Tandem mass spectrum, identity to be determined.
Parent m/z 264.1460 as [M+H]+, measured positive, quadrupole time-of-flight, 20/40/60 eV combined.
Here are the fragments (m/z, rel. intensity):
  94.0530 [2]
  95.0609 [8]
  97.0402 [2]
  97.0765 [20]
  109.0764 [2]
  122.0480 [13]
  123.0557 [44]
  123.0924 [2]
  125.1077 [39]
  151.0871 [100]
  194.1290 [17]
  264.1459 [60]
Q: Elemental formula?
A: C12H17N5O2
Q: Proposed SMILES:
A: CCn1nc(C)c(C(=O)NC(C)c2ncon2)c1C
